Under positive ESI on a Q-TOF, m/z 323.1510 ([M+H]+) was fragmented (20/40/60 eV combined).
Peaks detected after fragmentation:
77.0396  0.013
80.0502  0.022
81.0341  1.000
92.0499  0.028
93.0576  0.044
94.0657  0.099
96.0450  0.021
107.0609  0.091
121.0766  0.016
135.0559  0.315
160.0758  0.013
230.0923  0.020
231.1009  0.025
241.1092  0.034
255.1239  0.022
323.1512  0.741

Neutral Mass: 322.1430
Precursor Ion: C18H19N4O2+
Fragments: 241.1092 C13H13N4O+, 135.0559 C7H7N2O+, 107.0609 C6H7N2+, 94.0657 C6H8N+, 93.0576 C6H7N+, 81.0341 C5H5O+
Formula: C18H18N4O2
Smiles: O=C(c1n[nH]c2c1CCC2)N(Cc1cccnc1)Cc1ccco1
